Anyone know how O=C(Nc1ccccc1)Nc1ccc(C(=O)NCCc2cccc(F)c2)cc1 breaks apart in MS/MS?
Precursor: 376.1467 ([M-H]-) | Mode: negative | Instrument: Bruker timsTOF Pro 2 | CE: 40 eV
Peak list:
92.051 87
109.046 32 C7H6F-
117.046 4 C7H5N2-
118.030 6 C7H4NO-
119.037 2 C7H5NO-
135.056 100 C7H7N2O-
147.056 5 C8H7N2O-
257.110 71 C15H14FN2O-
283.088 4 C16H12FN2O2-
